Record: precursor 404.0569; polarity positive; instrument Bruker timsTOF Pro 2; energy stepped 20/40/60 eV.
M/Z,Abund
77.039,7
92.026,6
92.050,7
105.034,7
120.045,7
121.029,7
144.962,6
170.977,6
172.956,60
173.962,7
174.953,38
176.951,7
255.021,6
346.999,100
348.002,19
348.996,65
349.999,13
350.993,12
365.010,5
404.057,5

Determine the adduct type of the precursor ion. [M+H]+. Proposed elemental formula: C19H15Cl2N3O3. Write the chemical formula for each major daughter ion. 346.999 C16H9Cl2N2O3+, 121.029 C7H5O2+, 120.045 C7H6NO+, 92.050 C6H6N+, 77.039 C6H5+. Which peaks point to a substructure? 105.034 = benzoyl, 77.039 = phenyl. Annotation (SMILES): O=C(NC1CC1)c1cccc(OCc2nnc(-c3ccc(Cl)cc3Cl)o2)c1.
